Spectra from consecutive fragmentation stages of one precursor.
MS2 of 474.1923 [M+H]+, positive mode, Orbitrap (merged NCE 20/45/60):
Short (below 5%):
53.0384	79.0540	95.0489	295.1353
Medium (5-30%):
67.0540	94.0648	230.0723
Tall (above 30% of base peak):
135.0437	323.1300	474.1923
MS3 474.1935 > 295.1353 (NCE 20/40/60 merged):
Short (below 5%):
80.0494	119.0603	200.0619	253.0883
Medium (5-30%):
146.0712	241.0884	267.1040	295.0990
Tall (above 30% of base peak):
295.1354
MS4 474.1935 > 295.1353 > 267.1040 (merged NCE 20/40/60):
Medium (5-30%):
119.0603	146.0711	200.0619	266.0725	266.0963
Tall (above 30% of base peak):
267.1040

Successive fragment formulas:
C26H25FN5O3+ -(C9H9NO3)-> C17H16FN4+ -(C2H4)-> C15H12FN4+
{"formula": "C26H24FN5O3", "smiles": "O=C(NCc1ccc2c(c1)OCO2)C1CCCN(c2nccn3nc(-c4ccc(F)cc4)cc23)C1", "name": "N-[(2H-1,3-BENZODIOXOL-5-YL)METHYL]-1-[2-(4-FLUOROPHENYL)PYRAZOLO[1,5-A]PYRAZIN-4-YL]PIPERIDINE-3-CARBOXAMIDE"}
